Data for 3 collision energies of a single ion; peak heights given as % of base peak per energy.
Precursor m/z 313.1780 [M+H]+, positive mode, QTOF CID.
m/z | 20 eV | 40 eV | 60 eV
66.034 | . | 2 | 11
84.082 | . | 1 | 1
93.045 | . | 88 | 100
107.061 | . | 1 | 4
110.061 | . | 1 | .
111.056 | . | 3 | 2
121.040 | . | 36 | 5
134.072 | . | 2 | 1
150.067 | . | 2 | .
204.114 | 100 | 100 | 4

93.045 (C5H5N2+) becomes the base peak at high energy, while 204.114 (C11H14N3O+) holds that role at low energy.
1. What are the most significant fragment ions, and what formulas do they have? 204.114 C11H14N3O+; 121.040 C6H5N2O+; 93.045 C5H5N2+; 66.034 C4H4N+
2. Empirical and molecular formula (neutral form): C16H20N6O
3. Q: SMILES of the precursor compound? C1CC(Cn2cc(C3CC3)nn2)N(C(=O)c2cnc(C)cn2)C1
